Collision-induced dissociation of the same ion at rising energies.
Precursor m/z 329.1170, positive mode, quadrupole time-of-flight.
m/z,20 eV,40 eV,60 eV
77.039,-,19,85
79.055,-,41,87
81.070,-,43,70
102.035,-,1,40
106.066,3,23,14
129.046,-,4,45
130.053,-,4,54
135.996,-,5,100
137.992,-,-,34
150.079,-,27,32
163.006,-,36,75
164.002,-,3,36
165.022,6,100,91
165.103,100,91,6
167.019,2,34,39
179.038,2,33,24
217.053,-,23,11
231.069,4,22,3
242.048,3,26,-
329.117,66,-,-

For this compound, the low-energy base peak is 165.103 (C9H13N2O+) and the high-energy base peak is 135.996 (C7H3ClN+).
Fragmented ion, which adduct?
[M+H]+
For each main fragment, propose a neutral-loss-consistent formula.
231.069 C13H12ClN2+; 217.053 C12H10ClN2+; 179.038 C9H8ClN2+; 165.103 C9H13N2O+; 165.022 C8H6ClN2+; 163.006 C8H4ClN2+; 135.996 C7H3ClN+; 130.053 C8H6N2+
Neutral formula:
C17H17ClN4O
Top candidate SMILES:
C1C(c2nnc(C)o2)C12CCN(c1ccc(C#N)c(Cl)c1)CC2
